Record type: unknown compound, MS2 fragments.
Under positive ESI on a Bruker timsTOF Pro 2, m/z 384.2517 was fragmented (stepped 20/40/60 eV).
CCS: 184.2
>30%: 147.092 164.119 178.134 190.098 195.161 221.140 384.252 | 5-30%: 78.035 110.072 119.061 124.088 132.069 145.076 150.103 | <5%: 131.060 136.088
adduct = [M+H]+
fragments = 221.140 C11H17N4O+, 195.161 C10H19N4+, 190.098 C10H12N3O+, 178.134 C10H16N3+, 164.119 C9H14N3+, 147.092 C9H11N2+, 132.069 C8H8N2+, 119.061 C7H7N2+
formula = C20H29N7O
groups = aniline nitrogen; urea; pyridine; piperidine; pyrrolidine; pyrazole
smiles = C1CN(c2ccccn2)CC1NC(=O)NC1CCCN(c2cc(C)nn2C)C1
name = 1-[1-(1,3-dimethyl-1H-pyrazol-5-yl)piperidin-3-yl]-3-[1-(pyridin-2-yl)pyrrolidin-3-yl]urea
